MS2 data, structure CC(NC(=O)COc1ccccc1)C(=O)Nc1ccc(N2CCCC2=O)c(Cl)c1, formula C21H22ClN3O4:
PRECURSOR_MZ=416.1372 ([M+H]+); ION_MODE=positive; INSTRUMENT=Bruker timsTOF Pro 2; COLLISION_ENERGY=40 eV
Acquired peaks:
[77.039,60] "C6H5+" | [107.050,463] "C7H7O+" | [150.092,168] "C9H12NO+" | [175.087,201] "C10H11N2O+" | [176.095,359] | [178.087,204] "C10H12NO2+" | [211.064,1000] "C10H12ClN2O+"
Ion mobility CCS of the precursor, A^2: 192.6
